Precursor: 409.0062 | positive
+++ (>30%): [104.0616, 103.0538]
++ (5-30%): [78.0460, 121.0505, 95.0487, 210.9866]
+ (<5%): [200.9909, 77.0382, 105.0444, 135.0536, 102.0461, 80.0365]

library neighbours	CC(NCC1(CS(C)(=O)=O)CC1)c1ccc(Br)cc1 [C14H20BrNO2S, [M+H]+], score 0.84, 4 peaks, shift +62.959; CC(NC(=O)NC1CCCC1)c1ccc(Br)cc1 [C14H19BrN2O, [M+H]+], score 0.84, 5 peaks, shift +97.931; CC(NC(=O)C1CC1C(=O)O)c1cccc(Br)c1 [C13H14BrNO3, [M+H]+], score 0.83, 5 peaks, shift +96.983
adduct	[M+H]+
formula	C14H13BrN6O2S
fragments	104.0616 C8H8+, 103.0538 C8H7+
smiles	CCc1cc(S(=O)(=O)Nc2ncnn2-c2ncccn2)ccc1Br
instrument	Orbitrap ID-X
collision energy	60% (normalized)
